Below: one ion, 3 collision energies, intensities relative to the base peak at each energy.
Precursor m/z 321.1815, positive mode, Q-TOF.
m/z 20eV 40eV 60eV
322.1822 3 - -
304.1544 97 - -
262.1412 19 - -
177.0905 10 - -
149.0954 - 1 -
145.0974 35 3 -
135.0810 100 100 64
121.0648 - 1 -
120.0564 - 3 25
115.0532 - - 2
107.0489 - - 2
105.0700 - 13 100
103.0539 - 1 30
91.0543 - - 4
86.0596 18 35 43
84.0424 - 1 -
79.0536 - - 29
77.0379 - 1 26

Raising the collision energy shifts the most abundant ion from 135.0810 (C9H11O+) to 105.0700 (C8H9+).
- Precursor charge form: [M+H]+
- Main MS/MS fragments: 304.1544 C17H22NO4+; 177.0905 C11H13O2+; 145.0974 C6H13N2O2+; 135.0810 C9H11O+; 120.0564 C8H8O+; 105.0700 C8H9+; 103.0539 C8H7+; 86.0596 C4H8NO+
- Composition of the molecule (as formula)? C17H24N2O4
- Annotated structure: COc1ccccc1C(C)CC(=O)N1CCOCC1CC(N)=O
